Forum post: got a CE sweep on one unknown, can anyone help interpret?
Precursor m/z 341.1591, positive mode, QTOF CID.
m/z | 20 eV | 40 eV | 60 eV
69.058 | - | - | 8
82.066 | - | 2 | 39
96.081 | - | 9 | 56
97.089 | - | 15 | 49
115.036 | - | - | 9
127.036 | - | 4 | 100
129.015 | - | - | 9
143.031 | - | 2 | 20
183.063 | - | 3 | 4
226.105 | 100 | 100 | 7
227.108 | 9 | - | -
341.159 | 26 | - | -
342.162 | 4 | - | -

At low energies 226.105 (C12H14F2NO+) dominates the spectrum; 127.036 (C7H5F2+) does so at high energies.
1. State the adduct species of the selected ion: [M+H]+
2. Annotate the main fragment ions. 226.105 C12H14F2NO+; 143.031 C7H5F2O+; 127.036 C7H5F2+; 97.089 C6H11N+; 96.081 C6H10N+; 82.066 C5H8N+
3. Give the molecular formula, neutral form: C16H19F3N4O
4. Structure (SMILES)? FCCn1ncnc1CN1CCC(Oc2ccc(F)cc2F)CC1
5. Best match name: 4-(2,4-difluorophenoxy)-1-{[1-(2-fluoroethyl)-1H-1,2,4-triazol-5-yl]methyl}piperidine
